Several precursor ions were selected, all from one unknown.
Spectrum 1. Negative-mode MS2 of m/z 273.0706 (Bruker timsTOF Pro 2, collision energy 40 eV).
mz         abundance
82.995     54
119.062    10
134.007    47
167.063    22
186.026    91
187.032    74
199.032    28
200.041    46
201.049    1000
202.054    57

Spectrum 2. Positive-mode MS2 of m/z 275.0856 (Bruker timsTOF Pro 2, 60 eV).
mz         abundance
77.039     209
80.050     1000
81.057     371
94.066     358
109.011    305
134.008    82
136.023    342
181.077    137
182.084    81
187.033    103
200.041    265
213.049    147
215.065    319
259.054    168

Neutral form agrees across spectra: 274.0779 from 273.0706 as [M-H]-, 274.0783 from 275.0856 as [M+H]+.
FORMULA	C14H14N2O2S
FRAGMENTS	from the [M+H]+ precursor, 259.054 C13H11N2O2S+, 215.065 C12H11N2S+, 213.049 C12H9N2S+, 200.041 C11H8N2S+, 109.011 C6H5S+
SMILES	C(=Cc1cccs1)c1ncc(C(=O)O)c(C(C)C)n1
